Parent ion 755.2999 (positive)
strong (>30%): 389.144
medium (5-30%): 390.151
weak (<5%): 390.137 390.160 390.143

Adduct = [2M+Na]+
Neutral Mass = 366.1555
Formula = C19H21F3N2O2
Instrument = Bruker timsTOF Pro 2
Collision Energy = 60 eV
Ccs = 268.2
